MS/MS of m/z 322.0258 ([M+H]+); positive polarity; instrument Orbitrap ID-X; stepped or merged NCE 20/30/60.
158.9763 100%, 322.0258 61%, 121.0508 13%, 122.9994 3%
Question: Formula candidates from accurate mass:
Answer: C16H4FN3O4 (-0.2 ppm), C13H9Cl2N5O (+0.3 ppm), C13H8ClF4NO2 (+1.7 ppm), C13H17Cl2NS2 (+1.8 ppm), C10H5FN7O3P (+3.0 ppm); 41 CHNOPSFCl formulas within 5 ppm
Question: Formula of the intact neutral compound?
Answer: C13H9Cl2N5O
Question: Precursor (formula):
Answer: C13H10Cl2N5O+
Question: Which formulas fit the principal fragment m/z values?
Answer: 158.9763 C7H5Cl2+, 122.9994 C7H4Cl+, 121.0508 C5H5N4+
Question: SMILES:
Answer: O=C(NCc1ccc(Cl)cc1Cl)c1ccc2nncn2n1
